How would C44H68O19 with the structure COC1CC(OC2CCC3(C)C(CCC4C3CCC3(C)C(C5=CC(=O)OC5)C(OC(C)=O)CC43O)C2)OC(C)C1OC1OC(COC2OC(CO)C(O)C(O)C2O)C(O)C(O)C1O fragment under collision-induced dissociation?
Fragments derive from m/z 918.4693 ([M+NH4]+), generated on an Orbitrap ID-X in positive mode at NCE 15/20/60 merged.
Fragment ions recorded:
- INTENSE (>30%): 85.0281 [C4H5O2+]; 171.0654 [C8H11O4+]; 203.0917 [C9H15O5+]; 365.1441 [C15H25O10+]
- MODERATE (5-30%): 83.0489; 127.0389 [C6H7O3+]
- FAINT (<5%): 111.0440; 375.2536 [C23H35O4+]
